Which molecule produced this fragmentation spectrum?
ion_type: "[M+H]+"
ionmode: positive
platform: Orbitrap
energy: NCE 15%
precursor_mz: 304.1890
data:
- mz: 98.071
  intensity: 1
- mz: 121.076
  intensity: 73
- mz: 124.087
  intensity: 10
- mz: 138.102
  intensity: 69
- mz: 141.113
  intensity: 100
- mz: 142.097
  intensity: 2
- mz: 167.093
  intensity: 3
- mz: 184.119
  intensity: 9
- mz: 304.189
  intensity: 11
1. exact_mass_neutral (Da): 303.1808
2. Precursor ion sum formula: C14H22N7O+
3. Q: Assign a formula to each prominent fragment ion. 184.119 C7H14N5O+; 141.113 C6H13N4+; 138.102 C7H12N3+; 124.087 C6H10N3+; 121.076 C7H9N2+
4. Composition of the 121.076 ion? C7H9N2+
5. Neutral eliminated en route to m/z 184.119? C7H8N2
6. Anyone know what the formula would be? C14H21N7O
7. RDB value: 8
8. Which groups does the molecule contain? urea, pyrazole
9. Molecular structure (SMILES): CCc1nc(C(C)NC(=O)NC2CCCc3cn[nH]c32)n[nH]1
